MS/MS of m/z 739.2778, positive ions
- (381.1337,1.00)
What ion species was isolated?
[2M+Na]+
Write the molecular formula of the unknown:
C18H19FN4O3
Peak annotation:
381.1337 C18H19FN4NaO3+
Which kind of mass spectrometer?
Bruker timsTOF Pro 2
Energy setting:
40 eV
Collision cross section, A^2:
261.2
